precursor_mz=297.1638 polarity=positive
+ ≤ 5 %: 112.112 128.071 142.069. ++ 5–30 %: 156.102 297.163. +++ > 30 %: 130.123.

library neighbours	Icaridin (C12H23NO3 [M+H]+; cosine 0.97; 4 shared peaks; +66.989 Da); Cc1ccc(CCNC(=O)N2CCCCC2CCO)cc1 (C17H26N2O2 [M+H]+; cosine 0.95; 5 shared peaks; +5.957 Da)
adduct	[M+H]+
candidate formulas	C15H24N2O2S (+2.3 ppm), C14H26ClFO3 (+3.6 ppm), C13H26FO4P (+4.2 ppm), C10H25ClN6S (+5.2 ppm), C11H24N2O7 (-6.2 ppm); 23 CHNOPSFCl formulas within 10 ppm
formula	C15H24N2O2S
precursor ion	C15H25N2O2S+
smiles	O=C(NCCCc1cccs1)N1CCCCC1CCO
instrument	Bruker timsTOF Pro 2
collision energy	20 eV
ccs	166.1
